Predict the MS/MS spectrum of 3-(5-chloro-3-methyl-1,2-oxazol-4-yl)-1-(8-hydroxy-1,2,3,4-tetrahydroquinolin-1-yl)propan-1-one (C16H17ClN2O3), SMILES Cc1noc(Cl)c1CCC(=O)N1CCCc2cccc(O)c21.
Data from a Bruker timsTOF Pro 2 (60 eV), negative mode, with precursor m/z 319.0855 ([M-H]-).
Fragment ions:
30-100%: [120.0454 [C7H6NO-], 148.0770 [C9H10NO-]]
5-30%: [132.0453 [C8H6NO-], 144.0453 [C9H6NO-], 146.0614 [C9H8NO-]]
0-5%: [118.0289 [C7H4NO-]]
CCS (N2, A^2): 171.7
